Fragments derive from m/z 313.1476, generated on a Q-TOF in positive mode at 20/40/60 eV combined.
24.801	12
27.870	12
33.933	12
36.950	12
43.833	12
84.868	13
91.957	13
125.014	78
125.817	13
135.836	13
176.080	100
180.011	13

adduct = [M+H]+
candidate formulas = C14H18F2N4O2 (+1.7 ppm), C14H21FN4OS (-5.4 ppm), C13H20N4O5 (-9.8 ppm); 34 CHNOPSFCl formulas within 10 ppm
formula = C14H18F2N4O2
groups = alcohol; tertiary amine; pyrrolidine; pyrazole
smiles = Cc1c(-c2cc(CN3CC(F)(F)CC3CO)on2)cnn1C
